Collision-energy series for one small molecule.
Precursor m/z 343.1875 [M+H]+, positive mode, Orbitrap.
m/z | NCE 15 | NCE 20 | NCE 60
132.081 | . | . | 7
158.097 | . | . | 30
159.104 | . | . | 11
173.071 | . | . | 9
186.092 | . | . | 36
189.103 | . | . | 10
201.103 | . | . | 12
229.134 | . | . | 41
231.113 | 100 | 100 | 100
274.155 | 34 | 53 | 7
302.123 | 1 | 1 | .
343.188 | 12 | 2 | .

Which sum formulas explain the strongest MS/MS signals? 274.155 C15H20N3O2+; 231.113 C13H15N2O2+; 229.134 C14H17N2O+; 201.103 C12H13N2O+; 186.092 C12H12NO+; 159.104 C11H13N+; 158.097 C11H12N+. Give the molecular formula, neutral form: C17H22N6O2. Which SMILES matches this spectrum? NC(=O)C1CCCN(c2ccc(C(=O)NCCn3cncn3)cc2)C1.
